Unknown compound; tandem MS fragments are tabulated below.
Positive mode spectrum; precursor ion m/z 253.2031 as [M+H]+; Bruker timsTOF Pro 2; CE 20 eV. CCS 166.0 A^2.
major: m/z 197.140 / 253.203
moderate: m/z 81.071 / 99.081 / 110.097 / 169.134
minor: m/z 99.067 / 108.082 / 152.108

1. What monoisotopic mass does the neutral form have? 252.1950
2. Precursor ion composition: C13H25N4O+
3. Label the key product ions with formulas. 197.140 C9H17N4O+, 110.097 C7H12N+, 99.081 C6H11O+, 81.071 C6H9+
4. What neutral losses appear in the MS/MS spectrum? C4H8 (butene) to 197.140
5. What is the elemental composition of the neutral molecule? C13H24N4O
6. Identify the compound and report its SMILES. CC(C)(C)n1cc(CNC2CCCOCC2)nn1
